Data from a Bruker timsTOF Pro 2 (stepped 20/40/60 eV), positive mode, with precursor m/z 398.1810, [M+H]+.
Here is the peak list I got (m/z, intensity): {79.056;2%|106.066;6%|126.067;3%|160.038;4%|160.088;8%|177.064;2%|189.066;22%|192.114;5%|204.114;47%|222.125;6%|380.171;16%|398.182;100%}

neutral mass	397.1726
precursor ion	C18H23F3N5O2+
fragments	380.171 C18H21F3N5O+; 222.125 C11H16N3O2+; 189.066 C10H9N2O2+; 160.038 C7H5F3N+
neutral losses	H2O (water) to 380.171
formula	C18H22F3N5O2
rdbe	9
groups	alcohol, aniline nitrogen, pyridine, trifluoromethyl
smiles	C1C(c2nnc3n2CCOC3)CC(CNc2cc(C(F)(F)F)cc(C)n2)C1O
